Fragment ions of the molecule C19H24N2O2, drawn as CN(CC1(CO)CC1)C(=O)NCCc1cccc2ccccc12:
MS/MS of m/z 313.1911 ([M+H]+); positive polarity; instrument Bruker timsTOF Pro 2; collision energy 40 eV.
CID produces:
70.0661 (7), 81.0581 (2), 83.0734 (4), 96.0816 (6), 98.0973 (77), 116.1074 (3), 124.0766 (3), 129.0707 (4), 153.0706 (10), 154.0776 (5), 155.0863 (100)
CCS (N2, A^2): 169.1
